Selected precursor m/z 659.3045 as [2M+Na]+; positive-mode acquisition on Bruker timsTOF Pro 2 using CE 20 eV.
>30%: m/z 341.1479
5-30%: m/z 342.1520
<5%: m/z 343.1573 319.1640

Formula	C17H22N2O4
